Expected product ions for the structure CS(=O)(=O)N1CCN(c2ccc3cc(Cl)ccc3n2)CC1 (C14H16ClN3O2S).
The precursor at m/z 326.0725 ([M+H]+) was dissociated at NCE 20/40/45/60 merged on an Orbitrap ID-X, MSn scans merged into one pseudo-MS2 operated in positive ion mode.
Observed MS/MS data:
179.0369:999[C9H8ClN2+] 326.0723:642[C14H17ClN3O2S+] 162.0104:437[C9H5ClN+] 180.0210:267 127.0415:214[C9H5N+] 191.0370:169[C10H8ClN2+] 178.0292:148 205.0527:97[C11H10ClN2+]
